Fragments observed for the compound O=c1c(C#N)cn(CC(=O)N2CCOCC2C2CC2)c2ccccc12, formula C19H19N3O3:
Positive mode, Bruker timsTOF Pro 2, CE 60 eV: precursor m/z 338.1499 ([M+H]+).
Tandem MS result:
>30%	85.053 [C4H7NO+],155.061 [C10H7N2+],98.060 [C5H8NO+],77.039 [C6H5+],184.063 [C11H8N2O+],86.061 [C4H8NO+],80.050 [C5H6N+]
5-30%	82.066 [C5H8N+],79.055 [C6H7+],129.057 [C9H7N+],102.056 [C4H8NO2+],116.050 [C8H6N+],72.045 [C3H6NO+],183.056 [C11H7N2O+],110.097 [C7H12N+],70.029 [C3H4NO+],130.065 [C9H8N+],130.029,81.058 [C5H7N+],128.050 [C9H6N+]
